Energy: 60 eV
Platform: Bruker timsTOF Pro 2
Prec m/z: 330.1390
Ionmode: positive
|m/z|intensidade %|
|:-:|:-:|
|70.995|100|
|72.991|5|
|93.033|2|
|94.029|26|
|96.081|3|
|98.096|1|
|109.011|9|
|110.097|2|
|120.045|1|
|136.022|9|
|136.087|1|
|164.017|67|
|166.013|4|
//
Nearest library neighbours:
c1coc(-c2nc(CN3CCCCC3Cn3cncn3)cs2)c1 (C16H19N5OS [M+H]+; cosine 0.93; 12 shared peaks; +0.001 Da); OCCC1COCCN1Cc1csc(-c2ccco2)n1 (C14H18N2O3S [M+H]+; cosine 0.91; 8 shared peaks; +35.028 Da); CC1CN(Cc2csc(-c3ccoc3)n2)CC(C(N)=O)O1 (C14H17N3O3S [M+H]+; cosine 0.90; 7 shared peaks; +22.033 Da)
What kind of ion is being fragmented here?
[M+H]+
Exact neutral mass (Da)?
329.1310
Formulas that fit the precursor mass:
C16H19N5OS (+2.1 ppm), C18H20ClN3O (+6.8 ppm), C13H15N9O2 (-9.6 ppm); 45 CHNOPSFCl formulas within 10 ppm
Give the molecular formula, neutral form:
C16H19N5OS
Exercise: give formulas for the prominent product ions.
164.017 C8H6NOS+; 136.022 C7H6NS+
Structure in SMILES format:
c1coc(-c2nc(CN3CCCC(Cn4cncn4)C3)cs2)c1
